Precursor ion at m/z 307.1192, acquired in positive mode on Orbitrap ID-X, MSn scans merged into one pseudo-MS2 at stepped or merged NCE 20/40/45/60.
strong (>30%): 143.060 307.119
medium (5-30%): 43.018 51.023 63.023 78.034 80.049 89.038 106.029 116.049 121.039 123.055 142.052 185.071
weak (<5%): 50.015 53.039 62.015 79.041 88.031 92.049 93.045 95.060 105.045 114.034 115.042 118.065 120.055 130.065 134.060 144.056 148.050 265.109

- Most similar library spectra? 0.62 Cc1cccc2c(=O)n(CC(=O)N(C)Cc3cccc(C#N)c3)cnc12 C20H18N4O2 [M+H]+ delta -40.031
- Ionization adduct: [M+H]+
- Neutral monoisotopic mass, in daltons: 306.1117
- Neutral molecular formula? C17H14N4O2
- Predicted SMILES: c1cc(C(C)=O)cc2c(C=NNC(=O)c3ccncc3)c[nH]c12
